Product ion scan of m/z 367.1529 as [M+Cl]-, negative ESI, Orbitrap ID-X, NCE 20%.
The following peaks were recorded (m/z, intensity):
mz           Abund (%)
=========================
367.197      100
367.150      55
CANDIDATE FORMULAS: C16H28O7 (0.0 ppm), C11H25N8O2P (-0.9 ppm), C14H28ClF3N2O (-2.2 ppm), C17H32O2S2 (-2.6 ppm), C9H25FN6O6 (+4.6 ppm); 16 CHNOPSFCl formulas within 5 ppm
FORMULA: C16H28O7
